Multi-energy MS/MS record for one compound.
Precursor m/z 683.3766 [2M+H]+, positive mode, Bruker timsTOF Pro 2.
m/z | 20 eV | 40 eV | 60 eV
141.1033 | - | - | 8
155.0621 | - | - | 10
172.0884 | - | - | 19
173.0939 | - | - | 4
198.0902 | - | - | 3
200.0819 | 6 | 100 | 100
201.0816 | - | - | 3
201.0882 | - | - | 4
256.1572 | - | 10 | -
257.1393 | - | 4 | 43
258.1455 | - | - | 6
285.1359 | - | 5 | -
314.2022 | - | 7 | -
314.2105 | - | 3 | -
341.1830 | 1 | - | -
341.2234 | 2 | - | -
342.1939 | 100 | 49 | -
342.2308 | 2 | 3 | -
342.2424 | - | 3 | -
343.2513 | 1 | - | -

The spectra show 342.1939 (C18H24N5O2+) as the strongest signal at low energy, with 200.0819 (C11H10N3O+) taking its place at high energy.
fragments: 342.1939 C18H24N5O2+; 257.1393 C14H17N4O+; 200.0819 C11H10N3O+; 172.0884 C10H10N3+; 155.0621 C10H7N2+
formula: C18H23N5O2
smiles: CN1CCN(C(=O)c2cccc(Nc3cnn(C)c3)c2)C(C)(C)C1=O
